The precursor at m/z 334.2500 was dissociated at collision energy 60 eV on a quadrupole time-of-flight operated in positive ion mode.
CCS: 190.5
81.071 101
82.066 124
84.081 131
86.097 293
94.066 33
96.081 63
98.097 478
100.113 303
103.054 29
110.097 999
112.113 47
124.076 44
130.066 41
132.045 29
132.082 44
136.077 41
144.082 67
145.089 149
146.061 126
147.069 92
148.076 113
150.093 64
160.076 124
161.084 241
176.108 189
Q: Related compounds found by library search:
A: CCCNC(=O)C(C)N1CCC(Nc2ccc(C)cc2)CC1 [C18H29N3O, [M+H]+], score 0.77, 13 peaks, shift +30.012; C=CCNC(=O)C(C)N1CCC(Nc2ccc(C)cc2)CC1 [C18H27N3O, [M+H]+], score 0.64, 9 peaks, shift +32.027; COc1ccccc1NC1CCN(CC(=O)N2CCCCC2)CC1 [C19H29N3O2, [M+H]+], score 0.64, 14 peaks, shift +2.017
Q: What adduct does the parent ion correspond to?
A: [M+H]+
Q: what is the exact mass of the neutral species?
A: 333.2416
Q: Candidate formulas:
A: C17H36NO3P (-1.7 ppm), C19H31N3O2 (+3.3 ppm), C16H35N3O2S (-6.8 ppm), C14H29F2N7 (-7.6 ppm), C12H28FN9O (+7.9 ppm); 10 CHNOPSFCl formulas within 10 ppm
Q: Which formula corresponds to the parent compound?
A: C19H31N3O2
Q: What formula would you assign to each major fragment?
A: 110.097 C7H12N+, 100.113 C6H14N+, 98.097 C6H12N+
Q: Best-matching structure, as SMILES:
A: COc1cccc(NC2CCN(C(C)C(=O)NCC(C)C)CC2)c1
